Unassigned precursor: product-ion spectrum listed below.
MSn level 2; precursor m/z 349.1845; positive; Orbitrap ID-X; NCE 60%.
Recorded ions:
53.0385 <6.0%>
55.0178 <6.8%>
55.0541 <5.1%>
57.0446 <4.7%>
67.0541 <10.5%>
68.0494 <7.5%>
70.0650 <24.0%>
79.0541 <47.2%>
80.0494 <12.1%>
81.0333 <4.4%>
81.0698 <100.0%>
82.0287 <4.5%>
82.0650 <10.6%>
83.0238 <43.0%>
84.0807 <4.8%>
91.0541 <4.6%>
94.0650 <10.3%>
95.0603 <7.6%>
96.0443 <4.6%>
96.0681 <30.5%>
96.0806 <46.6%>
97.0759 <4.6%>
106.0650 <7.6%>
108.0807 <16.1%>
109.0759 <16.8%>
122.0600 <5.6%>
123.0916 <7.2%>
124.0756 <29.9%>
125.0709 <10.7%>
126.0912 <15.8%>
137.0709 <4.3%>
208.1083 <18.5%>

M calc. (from [M+H]+): 349.1845 - 1.0073 = 348.1772 Da
My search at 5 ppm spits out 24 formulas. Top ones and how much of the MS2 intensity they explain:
C15H23F3N4O2 -0.3 ppm, 100%
C13H20N10O2 +0.4 ppm, 100%
C10H21FN10O3 -2.8 ppm, 100%
C11H25N8O3P -4.3 ppm, 100%
Fragment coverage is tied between C15H23F3N4O2 and C13H20N10O2; the assignment is C15H23F3N4O2 (-0.3 ppm, RDBE 5).
Observed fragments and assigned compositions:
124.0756 C7H10NO+, loss of C8H14F3N3O
96.0806 C6H10N+, loss of C9H14F3N3O2
96.0681 C5H8N2+, loss of C10H16F3N2O2
83.0238 C3H3N2O+, loss of C12H21F3N2O
81.0698 C6H9+, loss of C9H15F3N4O2
79.0541 C6H7+, loss of C9H17F3N4O2
70.0650 C4H8N+, loss of C11H16F3N3O2
Assign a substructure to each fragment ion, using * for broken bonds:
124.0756 *CC1CCCN(C(*)=O)C1
96.0806 *CC1CCCN(*)C1
83.0238 *c1nc(C)no1
70.0650 *NC(*)C(C)C
The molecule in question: 3-[(3-methyl-1,2,4-oxadiazol-5-yl)methyl]-N-[(2S)-1,1,1-trifluoro-3-methylbutan-2-yl]piperidine-1-carboxamide (C15H23F3N4O2), SMILES c1(C)noc(CC2CCCN(C(=O)NC(C(C)C)C(F)(F)F)C2)n1.
